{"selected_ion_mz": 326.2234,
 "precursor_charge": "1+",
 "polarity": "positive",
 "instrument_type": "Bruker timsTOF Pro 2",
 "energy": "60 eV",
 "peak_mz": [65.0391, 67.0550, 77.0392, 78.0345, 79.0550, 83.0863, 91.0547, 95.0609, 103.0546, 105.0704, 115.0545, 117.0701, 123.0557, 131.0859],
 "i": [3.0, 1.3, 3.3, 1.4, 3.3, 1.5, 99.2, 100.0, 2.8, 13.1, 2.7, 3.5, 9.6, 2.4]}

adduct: [M+H]+
formula: C20H27N3O
rdbe: 9
smiles: Cc1cc(CC(=O)NCC2(c3ccccc3)CCCCCC2)n[nH]1
